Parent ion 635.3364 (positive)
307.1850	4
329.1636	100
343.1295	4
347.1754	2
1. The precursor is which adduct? [2M+Na]+
2. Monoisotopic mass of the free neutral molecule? 306.1744
3. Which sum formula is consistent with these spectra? C17H23FN2O2
4. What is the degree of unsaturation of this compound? 7
5. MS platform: Bruker timsTOF Pro 2
6. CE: 20 eV
7. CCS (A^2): 242.3
